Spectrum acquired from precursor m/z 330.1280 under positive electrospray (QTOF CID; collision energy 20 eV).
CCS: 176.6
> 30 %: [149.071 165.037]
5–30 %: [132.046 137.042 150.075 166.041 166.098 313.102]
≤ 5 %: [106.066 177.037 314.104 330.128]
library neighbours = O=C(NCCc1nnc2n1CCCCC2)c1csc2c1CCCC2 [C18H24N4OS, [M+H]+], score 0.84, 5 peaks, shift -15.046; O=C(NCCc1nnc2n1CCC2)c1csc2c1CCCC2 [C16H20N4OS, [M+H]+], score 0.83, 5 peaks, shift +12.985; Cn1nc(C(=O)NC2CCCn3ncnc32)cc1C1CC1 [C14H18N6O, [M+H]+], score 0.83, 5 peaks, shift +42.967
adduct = [M+H]+
neutral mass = 329.1198
formula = C17H19N3O2S
fragments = 313.102 C17H17N2O2S+, 177.037 C10H9OS+, 166.098 C8H12N3O+, 165.037 C9H9OS+, 149.071 C8H9N2O+, 137.042 C8H9S+, 132.046 C8H6NO+, 106.066 C7H8N+
rdbe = 10
smiles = Cc1ccc(C2CC2C(=O)NCc2cccc(NC(N)=O)c2)s1
